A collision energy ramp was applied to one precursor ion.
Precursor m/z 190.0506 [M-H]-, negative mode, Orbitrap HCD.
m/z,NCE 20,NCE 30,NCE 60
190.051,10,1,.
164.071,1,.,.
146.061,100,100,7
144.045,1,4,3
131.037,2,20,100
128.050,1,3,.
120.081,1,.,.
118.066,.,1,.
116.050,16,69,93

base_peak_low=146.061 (C9H8NO-); base_peak_high=131.037 (C8H5NO-)
{"fragments": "146.061 C9H8NO-; 131.037 C8H5NO-; 116.050 C8H6N-", "formula": "C10H9NO3", "smiles": "O=C(O)CN1C(=O)Cc2ccccc21"}
